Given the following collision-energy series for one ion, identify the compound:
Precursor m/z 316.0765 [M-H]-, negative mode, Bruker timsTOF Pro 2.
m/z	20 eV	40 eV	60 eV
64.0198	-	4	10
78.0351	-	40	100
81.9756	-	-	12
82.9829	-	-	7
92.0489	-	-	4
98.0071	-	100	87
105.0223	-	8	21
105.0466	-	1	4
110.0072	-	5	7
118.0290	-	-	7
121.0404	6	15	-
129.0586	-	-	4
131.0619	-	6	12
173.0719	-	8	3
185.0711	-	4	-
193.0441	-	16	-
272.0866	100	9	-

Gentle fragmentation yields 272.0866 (C14H14N3OS-) as the main ion, while stronger fragmentation makes 78.0351 (C5H4N-) the main ion.
Can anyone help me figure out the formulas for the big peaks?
272.0866 C14H14N3OS-, 193.0441 C9H9N2OS-, 121.0404 C6H5N2O-, 105.0223 C6H3NO-, 98.0071 C4H4NS-, 81.9756 C3NS-, 78.0351 C5H4N-
Elemental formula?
C15H15N3O3S
Structure, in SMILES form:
Cc1cnc(C(NC(=O)c2cccc(C(=O)O)n2)C2CC2)s1
